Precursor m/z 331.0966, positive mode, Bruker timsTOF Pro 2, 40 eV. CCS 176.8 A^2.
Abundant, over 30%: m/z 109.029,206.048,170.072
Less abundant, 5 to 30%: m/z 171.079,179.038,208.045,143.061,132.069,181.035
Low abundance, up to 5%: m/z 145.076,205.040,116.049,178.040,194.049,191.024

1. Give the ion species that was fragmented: [M+H]+
2. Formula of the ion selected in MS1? C16H16ClN4O2+
3. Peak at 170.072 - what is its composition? C10H8N3+
4. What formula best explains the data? C16H15ClN4O2
5. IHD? 11
6. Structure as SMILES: n1(-c2nc(C)ccc2CNC(=O)c2ccoc2C)cc(Cl)cn1
7. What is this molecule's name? N-{[2-(4-chloro-1H-pyrazol-1-yl)-6-methylpyridin-3-yl]methyl}-2-methylfuran-3-carboxamide
